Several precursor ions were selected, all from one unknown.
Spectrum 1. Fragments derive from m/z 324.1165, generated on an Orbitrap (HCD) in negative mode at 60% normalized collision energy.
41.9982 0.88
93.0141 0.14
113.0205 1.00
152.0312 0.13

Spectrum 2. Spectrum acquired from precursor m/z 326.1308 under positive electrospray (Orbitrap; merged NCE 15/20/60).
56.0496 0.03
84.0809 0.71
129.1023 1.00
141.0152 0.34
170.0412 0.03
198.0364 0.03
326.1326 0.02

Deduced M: 325.1238 from 324.1165 as [M-H]-; 325.1235 from 326.1308 as [M+H]+.
formula	C15H17F2N3O3
fragments	from the [M+H]+ precursor, 141.0152 C7H3F2O+; 129.1023 C6H13N2O+; 84.0809 C5H10N+
smiles	O=C(CNC(=O)c1ccc(F)c(F)c1)NC1CCCCNC1=O
